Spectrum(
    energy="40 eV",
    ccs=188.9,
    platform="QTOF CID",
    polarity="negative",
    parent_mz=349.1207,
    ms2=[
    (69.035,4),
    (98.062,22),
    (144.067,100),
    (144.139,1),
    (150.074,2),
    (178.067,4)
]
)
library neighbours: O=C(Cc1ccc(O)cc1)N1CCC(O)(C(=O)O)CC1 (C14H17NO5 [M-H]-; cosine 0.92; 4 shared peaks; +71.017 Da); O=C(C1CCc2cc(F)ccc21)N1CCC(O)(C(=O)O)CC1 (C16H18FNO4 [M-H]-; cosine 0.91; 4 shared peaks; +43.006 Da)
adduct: [M-H]-
neutral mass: 350.1278
candidate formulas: C17H19FN2O5 (+0.5 ppm), C19H23ClO4 (-1.5 ppm), C18H15FN6O (-3.3 ppm), C21H19FN2S (+7.7 ppm); 85 CHNOPSFCl formulas within 10 ppm
formula: C17H19FN2O5
fragments: 178.067 C10H9FNO-; 144.067 C6H10NO3-; 98.062 C5H8NO-; 69.035 C4H5O-
smiles: O=C(C1CCN(c2ccc(F)cc2)C1=O)N1CCC(O)(C(=O)O)CC1
name: 1-[1-(4-fluorophenyl)-2-oxopyrrolidine-3-carbonyl]-4-hydroxypiperidine-4-carboxylic acid
